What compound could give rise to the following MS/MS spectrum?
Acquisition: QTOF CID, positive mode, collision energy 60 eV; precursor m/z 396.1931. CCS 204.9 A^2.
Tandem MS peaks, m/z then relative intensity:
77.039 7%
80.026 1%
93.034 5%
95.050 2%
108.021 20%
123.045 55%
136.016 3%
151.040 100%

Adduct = [M+H]+
Precursor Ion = C22H26N3O4+
Diagnostic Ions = 77.039 = phenyl
Formula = C22H25N3O4
Rdbe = 12
Smiles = COc1cc(C(=O)NCc2noc(-c3ccccc3C)n2)ccc1OCC(C)C
